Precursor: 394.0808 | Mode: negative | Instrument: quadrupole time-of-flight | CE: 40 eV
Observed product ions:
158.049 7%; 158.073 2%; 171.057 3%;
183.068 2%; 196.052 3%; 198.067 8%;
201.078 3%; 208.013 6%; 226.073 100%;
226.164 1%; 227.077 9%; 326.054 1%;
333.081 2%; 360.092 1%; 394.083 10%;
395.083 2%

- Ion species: [M-H]-
- Chemical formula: C19H17N5OS2
- Number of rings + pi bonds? 14
- What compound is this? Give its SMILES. Cc1ccc(-c2nc(NC(=O)c3ccc(Cc4nnc[nH]4)cc3)sc2C)s1
